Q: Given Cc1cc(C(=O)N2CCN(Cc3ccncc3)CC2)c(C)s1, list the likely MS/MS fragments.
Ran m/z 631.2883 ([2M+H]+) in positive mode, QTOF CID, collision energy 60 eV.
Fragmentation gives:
> Mz:80.0513, int:7
> Mz:111.0247, int:11
> Mz:139.0221, int:100
